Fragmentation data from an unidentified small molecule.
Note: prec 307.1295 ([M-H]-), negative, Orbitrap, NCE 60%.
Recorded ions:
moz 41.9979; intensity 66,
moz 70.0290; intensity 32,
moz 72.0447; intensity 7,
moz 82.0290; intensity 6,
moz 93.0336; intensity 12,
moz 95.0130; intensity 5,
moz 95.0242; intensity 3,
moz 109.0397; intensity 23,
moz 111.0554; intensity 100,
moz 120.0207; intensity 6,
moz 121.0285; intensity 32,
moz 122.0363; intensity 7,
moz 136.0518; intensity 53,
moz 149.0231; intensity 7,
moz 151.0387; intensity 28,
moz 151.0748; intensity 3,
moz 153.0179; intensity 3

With [M-H]- as the ion type, we get M = 307.1295 + 1.0073 = 308.1368.
Candidate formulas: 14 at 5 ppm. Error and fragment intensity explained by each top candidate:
C13H22F2N2O2S -0.7 ppm, 100%
C10H21ClN6O3 +1.3 ppm, 81%
C15H20N2O5 -1.4 ppm, 100%
C9H21N6O4P +1.9 ppm, 98%
C16H21FN2OS +3.0 ppm, 63%
Tie-break: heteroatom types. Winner C15H20N2O5 (-1.4 ppm, RDBE 7); runner-up C13H22F2N2O2S needs more element kinds.
Top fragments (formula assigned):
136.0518 C8H8O2-, loss of C7H11N2O3
121.0285 C7H5O2-, loss of C8H14N2O3
111.0554 C5H7N2O-, loss of C10H12O4
70.0290 C3H4NO-, loss of C12H15NO4
41.9979 CNO-, loss of C14H19NO4; cyanate
Fragment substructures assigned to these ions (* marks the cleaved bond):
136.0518 *c1cc(OC)cc(OC)c1
70.0290 *CCNC(*)=O
These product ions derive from c1(CN2CCNC(=O)C2CC(=O)O)cc(OC)cc(OC)c1, molecular formula C15H20N2O5.
